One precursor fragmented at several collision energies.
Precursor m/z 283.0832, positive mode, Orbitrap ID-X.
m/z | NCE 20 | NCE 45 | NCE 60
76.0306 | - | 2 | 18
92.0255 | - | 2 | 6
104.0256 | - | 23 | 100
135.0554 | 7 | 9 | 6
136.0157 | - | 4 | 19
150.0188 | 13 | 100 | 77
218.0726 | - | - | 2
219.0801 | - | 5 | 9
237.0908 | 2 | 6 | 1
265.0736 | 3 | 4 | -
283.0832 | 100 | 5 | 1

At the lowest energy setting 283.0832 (C14H11N4O3+) is the base peak; at the highest, 104.0256 (C7H4O+) is.
Q: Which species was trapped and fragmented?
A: [M+H]+
Q: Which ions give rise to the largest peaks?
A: 150.0188 C7H4NO3+; 104.0256 C7H4O+; 76.0306 C6H4+
Q: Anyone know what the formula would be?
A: C14H10N4O3
Q: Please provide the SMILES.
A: O=C(Nc1nc2ccccc2[nH]1)c1cccc([N+](=O)[O-])c1
